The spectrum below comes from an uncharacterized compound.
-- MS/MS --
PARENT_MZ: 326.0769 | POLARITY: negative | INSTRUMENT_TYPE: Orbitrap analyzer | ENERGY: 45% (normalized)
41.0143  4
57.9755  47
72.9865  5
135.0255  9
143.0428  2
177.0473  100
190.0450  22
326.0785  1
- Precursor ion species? [M-H]-
- Assigned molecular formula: C17H14FN3OS
- What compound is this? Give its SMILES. Cc1ccccc1-c1nnc(NC(=O)Cc2ccc(F)cc2)s1
